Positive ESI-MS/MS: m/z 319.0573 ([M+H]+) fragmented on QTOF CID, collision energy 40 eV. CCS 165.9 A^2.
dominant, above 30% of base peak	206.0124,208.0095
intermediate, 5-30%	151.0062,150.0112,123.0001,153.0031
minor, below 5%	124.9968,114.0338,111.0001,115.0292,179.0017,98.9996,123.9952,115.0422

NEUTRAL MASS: 318.0495
PRECURSOR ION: C12H11ClF3N4O+
FORMULA: C12H10ClF3N4O
GROUPS: amide; benzene ring; trifluoromethyl; aryl chloride
SMILES: CN(CC(F)(F)F)C(=O)c1cnn(-c2cccc(Cl)c2)n1
